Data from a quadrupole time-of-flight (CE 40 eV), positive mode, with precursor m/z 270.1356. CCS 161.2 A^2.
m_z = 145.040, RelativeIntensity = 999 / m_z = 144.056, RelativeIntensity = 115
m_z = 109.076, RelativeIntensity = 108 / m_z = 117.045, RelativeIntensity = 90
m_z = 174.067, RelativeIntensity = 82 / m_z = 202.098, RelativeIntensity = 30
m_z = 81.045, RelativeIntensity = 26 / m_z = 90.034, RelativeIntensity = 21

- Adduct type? [M+H]+
- Neutral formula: C14H15N5O
- Write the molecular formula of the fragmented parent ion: C14H16N5O+
- Annotate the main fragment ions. 174.067 C9H8N3O+; 145.040 C8H5N2O+; 144.056 C8H6N3+; 117.045 C7H5N2+; 109.076 C6H9N2+
- Any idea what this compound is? N-[3-(1H-pyrazol-1-yl)propyl]imidazo[1,2-a]pyridine-2-carboxamide
- Structure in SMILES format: c12ccccn1cc(C(=O)NCCCn1cccn1)n2
